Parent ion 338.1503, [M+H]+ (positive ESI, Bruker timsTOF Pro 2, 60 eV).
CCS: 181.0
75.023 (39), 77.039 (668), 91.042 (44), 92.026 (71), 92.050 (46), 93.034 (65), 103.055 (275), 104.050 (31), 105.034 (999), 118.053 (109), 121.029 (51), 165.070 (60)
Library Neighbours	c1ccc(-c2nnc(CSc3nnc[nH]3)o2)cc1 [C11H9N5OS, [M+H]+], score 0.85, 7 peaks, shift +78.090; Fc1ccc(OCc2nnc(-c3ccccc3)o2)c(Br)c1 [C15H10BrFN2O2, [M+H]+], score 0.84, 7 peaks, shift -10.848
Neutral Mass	337.1426
Formula	C19H19N3O3
Precursor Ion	C19H20N3O3+
Fragments	121.029 C7H5O2+, 118.053 C7H6N2+, 105.034 C7H5O+, 104.050 C7H6N+, 93.034 C6H5O+, 77.039 C6H5+, 75.023 C6H3+
Diagnostic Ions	105.034 = benzoyl, 77.039 = phenyl
Groups	amide; benzene ring
Smiles	CCN(C)C(=O)c1cccc(OCc2nnc(-c3ccccc3)o2)c1
